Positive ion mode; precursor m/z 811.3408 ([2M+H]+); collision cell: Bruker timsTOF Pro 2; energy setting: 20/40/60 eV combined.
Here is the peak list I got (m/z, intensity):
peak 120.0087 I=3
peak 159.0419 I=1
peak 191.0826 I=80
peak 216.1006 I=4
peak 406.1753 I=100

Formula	C21H22F3N3O2
Groups	amide, benzene ring, pyrrolidine, trifluoromethyl
Smiles	O=C(c1cc(C(=O)N(Cc2ccc(C(F)(F)F)cc2)C2CC2)c[nH]1)N1CCCC1
Name	N-cyclopropyl-5-(pyrrolidine-1-carbonyl)-N-{[4-(trifluoromethyl)phenyl]methyl}-1H-pyrrole-3-carboxamide
